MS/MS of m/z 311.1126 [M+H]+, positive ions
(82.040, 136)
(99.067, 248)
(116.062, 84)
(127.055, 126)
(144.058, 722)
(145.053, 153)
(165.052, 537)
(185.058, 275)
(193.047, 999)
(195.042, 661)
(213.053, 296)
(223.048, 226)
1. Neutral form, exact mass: 310.1041
2. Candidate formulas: C11H14F4N4O2 (+0.1 ppm), C13H20F2O4S (+0.9 ppm), C16H17ClF2N2 (+1.6 ppm), C14H13F3N4O (+3.8 ppm); 47 CHNOPSFCl formulas within 10 ppm
3. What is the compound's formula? C14H13F3N4O
4. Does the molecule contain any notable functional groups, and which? amide, benzene ring, trifluoromethyl
5. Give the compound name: N-[(4H-1,2,4-triazol-3-yl)methyl]-2-[3-(trifluoromethyl)phenyl]cyclopropane-1-carboxamide
6. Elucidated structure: O=C(NCc1nnc[nH]1)C1CC1c1cccc(C(F)(F)F)c1
7. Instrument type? Bruker timsTOF Pro 2
8. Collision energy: 40 eV
